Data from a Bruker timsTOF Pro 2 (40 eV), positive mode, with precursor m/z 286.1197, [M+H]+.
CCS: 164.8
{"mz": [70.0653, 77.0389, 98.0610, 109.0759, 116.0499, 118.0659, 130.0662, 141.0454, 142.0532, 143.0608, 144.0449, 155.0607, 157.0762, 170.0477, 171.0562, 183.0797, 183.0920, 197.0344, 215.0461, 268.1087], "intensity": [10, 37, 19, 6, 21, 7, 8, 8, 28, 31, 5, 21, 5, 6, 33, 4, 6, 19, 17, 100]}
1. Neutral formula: C15H15N3O3
2. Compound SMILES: CN(C(=O)c1cc(C(=O)O)nn1-c1ccccc1)C1CC1
